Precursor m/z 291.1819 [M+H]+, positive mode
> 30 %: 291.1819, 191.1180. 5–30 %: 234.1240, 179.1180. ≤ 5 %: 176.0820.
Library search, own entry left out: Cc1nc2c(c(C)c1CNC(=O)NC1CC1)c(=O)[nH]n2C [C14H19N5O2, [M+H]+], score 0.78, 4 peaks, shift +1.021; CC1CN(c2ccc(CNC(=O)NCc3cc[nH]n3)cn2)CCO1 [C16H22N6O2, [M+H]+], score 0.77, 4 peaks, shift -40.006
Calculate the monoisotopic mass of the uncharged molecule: 290.1743
Formula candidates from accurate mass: C8H22N10S (-1.2 ppm), C15H22N4O2 (+1.2 ppm), C12H23FN4O3 (-2.7 ppm), C15H30OS2 (+2.8 ppm), C13H27N2O3P (-4.5 ppm); 6 CHNOPSFCl formulas within 5 ppm
What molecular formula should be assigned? C15H22N4O2
Connectivity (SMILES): CC1CN(c2ccc(CNC(=O)NC3CC3)cn2)CCO1
Which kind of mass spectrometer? Orbitrap ID-X
Collision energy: NCE 20%
